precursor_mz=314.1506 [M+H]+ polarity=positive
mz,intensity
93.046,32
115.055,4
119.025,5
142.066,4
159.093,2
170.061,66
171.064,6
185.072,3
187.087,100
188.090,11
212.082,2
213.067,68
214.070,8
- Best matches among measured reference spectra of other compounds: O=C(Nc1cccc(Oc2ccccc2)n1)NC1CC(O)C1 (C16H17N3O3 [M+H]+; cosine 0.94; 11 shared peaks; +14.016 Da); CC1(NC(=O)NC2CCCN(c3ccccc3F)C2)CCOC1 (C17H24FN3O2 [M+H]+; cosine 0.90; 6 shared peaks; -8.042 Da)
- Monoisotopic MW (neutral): 313.1426
- Formula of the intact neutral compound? C17H19N3O3
- Rings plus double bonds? 10
- In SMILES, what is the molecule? O=C(NCC1CC(O)C1)Nc1cccc(Oc2ccccc2)n1
- Instrument: Bruker timsTOF Pro 2
- Energy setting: 40 eV
- Collision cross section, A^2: 181.8
